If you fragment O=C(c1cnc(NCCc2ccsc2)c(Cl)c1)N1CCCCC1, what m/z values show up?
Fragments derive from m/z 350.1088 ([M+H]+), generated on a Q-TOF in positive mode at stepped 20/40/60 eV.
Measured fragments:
strong (>30%): 111.0267 [C6H7S+] 252.0903 [C12H15ClN3O+] 350.1092 [C17H21ClN3OS+]
medium (5-30%): 67.0545 [C5H7+] 77.0386 84.0809 [C5H10N+] 111.9953 [C5H3ClN+] 155.0015 [C6H4ClN2O+] 157.0168 [C6H6ClN2O+] 169.0169 [C7H6ClN2O+] 240.0901 [C11H15ClN3O+] 265.0199 [C12H10ClN2OS+]
